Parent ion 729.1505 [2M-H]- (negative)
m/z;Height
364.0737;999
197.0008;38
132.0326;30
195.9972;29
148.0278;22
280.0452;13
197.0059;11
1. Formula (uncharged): C14H15N5O5S
2. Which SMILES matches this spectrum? Cc1noc(C2CC(O)CN2S(=O)(=O)c2ccc3[nH]c(=O)[nH]c3c2)n1
3. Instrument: Bruker timsTOF Pro 2
4. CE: stepped 20/40/60 eV
5. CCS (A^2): 266.3
